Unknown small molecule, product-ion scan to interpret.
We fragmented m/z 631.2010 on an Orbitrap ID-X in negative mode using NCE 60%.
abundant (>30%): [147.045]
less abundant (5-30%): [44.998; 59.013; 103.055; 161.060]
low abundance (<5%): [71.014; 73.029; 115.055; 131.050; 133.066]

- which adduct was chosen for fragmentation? [M+HCOO]-
- Which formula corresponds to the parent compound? C30H34O12
- Resolved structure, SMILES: CC1OC(OCC2OC(OC(=O)C=Cc3ccccc3)C(O)C(O)C2O)C(O)C(OC(=O)C=Cc2ccccc2)C1O
